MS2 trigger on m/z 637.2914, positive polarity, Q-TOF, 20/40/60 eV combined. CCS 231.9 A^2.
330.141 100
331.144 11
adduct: [2M+Na]+
formula: C13H20F3N3O2
